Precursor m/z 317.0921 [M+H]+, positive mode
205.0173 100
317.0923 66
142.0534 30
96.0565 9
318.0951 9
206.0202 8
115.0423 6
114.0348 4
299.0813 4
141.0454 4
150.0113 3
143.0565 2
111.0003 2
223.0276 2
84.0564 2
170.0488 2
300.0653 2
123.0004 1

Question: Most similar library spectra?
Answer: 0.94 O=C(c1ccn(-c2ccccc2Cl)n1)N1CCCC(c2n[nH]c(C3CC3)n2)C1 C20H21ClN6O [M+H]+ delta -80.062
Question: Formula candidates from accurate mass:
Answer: C10H22FN2O2PS2 (+1.2 ppm), C12H18ClN4O2P (-2.4 ppm), C14H13ClN6O (+2.8 ppm), C14H21ClN2S2 (+4.3 ppm), C10H20O9S (+6.4 ppm); 72 CHNOPSFCl formulas within 10 ppm
Question: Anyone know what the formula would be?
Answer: C14H13ClN6O
Question: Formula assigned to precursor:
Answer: C14H14ClN6O+
Question: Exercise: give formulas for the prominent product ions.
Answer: 205.0173 C10H6ClN2O+; 142.0534 C9H6N2+; 96.0565 C4H6N3+
Question: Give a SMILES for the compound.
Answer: Cn1cnnc1CNC(=O)c1ccn(-c2ccccc2Cl)n1
Question: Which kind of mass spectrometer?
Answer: Bruker timsTOF Pro 2
Question: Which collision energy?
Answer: 20/40/60 eV combined
Question: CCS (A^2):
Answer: 177.7
